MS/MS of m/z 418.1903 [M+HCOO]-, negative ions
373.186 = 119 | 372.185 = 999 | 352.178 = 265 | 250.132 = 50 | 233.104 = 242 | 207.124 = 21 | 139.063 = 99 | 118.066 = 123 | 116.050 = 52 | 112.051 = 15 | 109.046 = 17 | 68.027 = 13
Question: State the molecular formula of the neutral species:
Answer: C19H24FN5O2
Question: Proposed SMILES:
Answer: CC(C(=O)N1CCC(C(=O)NCCc2ccccc2F)CC1)n1cncn1
Question: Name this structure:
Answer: N-[2-(2-fluorophenyl)ethyl]-1-[2-(1H-1,2,4-triazol-1-yl)propanoyl]piperidine-4-carboxamide
Question: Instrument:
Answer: Bruker timsTOF Pro 2
Question: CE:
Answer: stepped 20/40/60 eV
Question: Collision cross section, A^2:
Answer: 200.4
